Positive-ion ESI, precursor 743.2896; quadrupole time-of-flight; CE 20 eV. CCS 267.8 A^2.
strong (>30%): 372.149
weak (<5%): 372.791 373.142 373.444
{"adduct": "[2M+H]+", "formula": "C18H21N5O2S"}
